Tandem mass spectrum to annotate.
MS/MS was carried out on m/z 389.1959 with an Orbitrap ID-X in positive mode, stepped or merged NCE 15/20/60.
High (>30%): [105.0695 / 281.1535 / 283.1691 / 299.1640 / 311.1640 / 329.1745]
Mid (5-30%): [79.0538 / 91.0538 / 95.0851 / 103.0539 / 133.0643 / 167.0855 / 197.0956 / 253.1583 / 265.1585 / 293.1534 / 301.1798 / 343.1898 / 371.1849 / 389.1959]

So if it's [M+H-H2O]+, the molecule itself is 389.1959 + 17.0033 = 406.1992 Da.
51 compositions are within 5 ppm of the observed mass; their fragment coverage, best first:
C22H30O7 +0.1 ppm, 97%
C15H30N6O5S -1.6 ppm, 96%
C17H31ClN4O5 +2.2 ppm, 96%
C16H31N4O6P +2.6 ppm, 96%
Parsimony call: C22H30O7 (+0.1 ppm, RDBE 8) beats C15H30N6O5S, which covers the fragments equally but needs more heteroatom kinds.
How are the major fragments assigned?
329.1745 C20H25O4+, loss of acetic acid (C2H4O2)
311.1640 C20H23O3+, loss of C2H6O3
299.1640 C19H23O3+, loss of C3H6O3
283.1691 C19H23O2+, loss of C3H6O4
281.1535 C19H21O2+, loss of C3H8O4
We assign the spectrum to Lasiokaurin, formula C22H30O7, SMILES C=C1C(=O)C23C(O)C1CCC2C12COC3(O)C(O)C1C(C)(C)CCC2OC(C)=O.
Identify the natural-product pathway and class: Terpenoids; Diterpenoids; Kaurane and Phyllocladane diterpenoids
